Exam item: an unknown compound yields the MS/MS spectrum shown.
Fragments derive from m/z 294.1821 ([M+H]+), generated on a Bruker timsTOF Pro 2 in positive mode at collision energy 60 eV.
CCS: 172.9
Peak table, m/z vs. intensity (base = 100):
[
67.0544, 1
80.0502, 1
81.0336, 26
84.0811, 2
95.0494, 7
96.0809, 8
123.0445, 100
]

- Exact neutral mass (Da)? 293.1739
- Major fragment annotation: 123.0445 C7H7O2+; 96.0809 C6H10N+; 95.0494 C6H7O+; 81.0336 C5H5O+
- Loss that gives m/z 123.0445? C8H17N3O
- Key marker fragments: 84.0811 = tetrahydropyridinium (piperidine type)
- Which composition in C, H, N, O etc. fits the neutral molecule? C15H23N3O3
- Annotated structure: C1CN(CC(=O)NC)CCC1NC(=O)c1cc(C)oc1C
